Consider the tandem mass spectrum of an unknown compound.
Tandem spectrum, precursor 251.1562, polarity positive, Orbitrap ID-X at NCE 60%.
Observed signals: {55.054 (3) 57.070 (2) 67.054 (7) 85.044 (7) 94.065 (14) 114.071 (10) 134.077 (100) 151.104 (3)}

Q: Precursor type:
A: [M+H]+
Q: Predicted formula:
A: C11H20F2N2O2
Q: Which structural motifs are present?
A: secondary amine, carbamate, piperidine
Q: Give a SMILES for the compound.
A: CC(C)(C)OC(=O)NCC1CCC(F)(F)CN1
